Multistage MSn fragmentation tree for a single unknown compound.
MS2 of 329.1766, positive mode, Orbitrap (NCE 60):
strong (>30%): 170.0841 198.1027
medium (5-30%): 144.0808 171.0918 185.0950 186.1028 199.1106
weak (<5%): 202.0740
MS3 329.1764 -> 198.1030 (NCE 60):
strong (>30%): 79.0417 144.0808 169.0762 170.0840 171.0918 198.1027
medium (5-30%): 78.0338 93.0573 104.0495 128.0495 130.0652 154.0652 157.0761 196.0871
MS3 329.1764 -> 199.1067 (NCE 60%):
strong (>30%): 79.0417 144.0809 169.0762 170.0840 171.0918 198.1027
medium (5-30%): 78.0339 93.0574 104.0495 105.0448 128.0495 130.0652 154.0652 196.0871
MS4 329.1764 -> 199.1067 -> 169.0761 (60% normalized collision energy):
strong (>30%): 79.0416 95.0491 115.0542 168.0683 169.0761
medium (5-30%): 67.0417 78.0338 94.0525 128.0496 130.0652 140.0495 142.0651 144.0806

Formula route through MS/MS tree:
C21H21N4+ -(C9H9N)-> C12H12N3+
Ion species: [M+H]+
Which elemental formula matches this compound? C21H20N4
In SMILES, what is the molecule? c1(Nc2ccc(NCCc3c[nH]c4ccccc34)cc2)ccncc1
Name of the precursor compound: Serdemetan
